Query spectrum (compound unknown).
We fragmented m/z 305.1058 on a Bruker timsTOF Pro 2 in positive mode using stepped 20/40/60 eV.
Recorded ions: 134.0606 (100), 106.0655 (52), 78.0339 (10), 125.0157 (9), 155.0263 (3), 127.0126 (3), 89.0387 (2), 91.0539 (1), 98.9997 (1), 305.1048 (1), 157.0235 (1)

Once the [M+H]+ adduct is accounted for, M = 305.1058 - 1.0073 = 304.0985 Da.
Formula: C16H17ClN2O2, +2.2 ppm, RDBE 9 (one of 54 candidates at 10 ppm).
Assigned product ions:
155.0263 C8H8ClO+, loss of C8H10N2O
134.0606 C8H8NO+, loss of C8H10ClNO
125.0157 C7H6Cl+, loss of C9H12N2O2; chlorobenzyl
106.0655 C7H8N+, loss of C9H10ClNO2
78.0339 C5H4N+, loss of C11H14ClNO2
Which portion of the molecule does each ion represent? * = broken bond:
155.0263 *Cc1c(Cl)cccc1OC
134.0606 *C(=O)CCc1ccccn1
125.0157 *Cc1c(*)cccc1Cl
106.0655 *CCc1ccccn1
Formula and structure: C16H17ClN2O2; COc1cccc(Cl)c1CNC(=O)CCc1ccccn1
